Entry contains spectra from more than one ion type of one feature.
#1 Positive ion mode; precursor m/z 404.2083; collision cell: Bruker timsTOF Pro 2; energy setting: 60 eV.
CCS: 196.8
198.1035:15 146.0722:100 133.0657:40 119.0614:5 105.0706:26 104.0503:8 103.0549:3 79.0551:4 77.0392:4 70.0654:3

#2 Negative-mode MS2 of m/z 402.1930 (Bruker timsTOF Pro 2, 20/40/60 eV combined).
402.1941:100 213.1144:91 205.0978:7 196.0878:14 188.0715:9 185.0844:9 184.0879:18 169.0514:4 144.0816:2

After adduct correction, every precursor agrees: 403.2010 from 404.2083 as [M+H]+; 403.2003 from 402.1930 as [M-H]-.
formula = C23H25N5O2
fragments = from the [M+H]+ precursor, 198.1035 C12H12N3+; 146.0722 C8H8N3+; 133.0657 C9H9O+; 105.0706 C8H9+; 104.0503 C7H6N+
smiles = Cc1cc(C)cc(C(=O)NCC(=O)N2CCCC2c2nc(-c3ccccc3)n[nH]2)c1
